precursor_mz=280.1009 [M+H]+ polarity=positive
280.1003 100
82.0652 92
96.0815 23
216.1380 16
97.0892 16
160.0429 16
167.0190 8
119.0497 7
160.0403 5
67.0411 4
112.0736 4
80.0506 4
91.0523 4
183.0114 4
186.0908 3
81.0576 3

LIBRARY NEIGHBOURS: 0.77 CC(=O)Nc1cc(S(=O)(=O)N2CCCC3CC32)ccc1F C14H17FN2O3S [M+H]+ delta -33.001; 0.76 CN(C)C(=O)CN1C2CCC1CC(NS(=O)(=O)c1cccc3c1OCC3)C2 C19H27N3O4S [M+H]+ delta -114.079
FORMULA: C14H17NO3S
SMILES: C#CC(C)(C)N(C)S(=O)(=O)c1ccc2c(c1)CCO2
INSTRUMENT: Bruker timsTOF Pro 2
COLLISION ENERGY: 20/40/60 eV combined
CCS: 164.3
